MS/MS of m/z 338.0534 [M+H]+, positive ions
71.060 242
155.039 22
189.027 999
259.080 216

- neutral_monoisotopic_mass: 337.0449
- From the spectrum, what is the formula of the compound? C8H15N7O2S3
- Assigned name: famotidine
- Can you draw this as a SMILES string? NC(N)=Nc1nc(CSCCC(N)=NS(N)(=O)=O)cs1
- Which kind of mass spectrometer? Orbitrap ID-X
- Energy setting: NCE 20%
